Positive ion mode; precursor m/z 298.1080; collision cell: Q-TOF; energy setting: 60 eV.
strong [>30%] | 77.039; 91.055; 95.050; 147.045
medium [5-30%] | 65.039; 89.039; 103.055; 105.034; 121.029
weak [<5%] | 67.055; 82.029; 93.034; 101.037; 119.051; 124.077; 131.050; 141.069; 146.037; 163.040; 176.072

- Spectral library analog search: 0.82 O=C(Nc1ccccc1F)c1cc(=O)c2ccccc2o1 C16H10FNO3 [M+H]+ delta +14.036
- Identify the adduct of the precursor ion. [M+H]+
- Monoisotopic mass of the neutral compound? 297.1001
- Molecular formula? C17H15NO4
- Can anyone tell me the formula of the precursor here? C17H16NO4+
- Are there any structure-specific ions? 77.039 = phenyl
- State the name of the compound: N-methyl-N-[(5-methylfuran-2-yl)methyl]-4-oxo-4H-chromene-2-carboxamide
- Structure, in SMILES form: Cc1ccc(CN(C)C(=O)c2cc(=O)c3ccccc3o2)o1
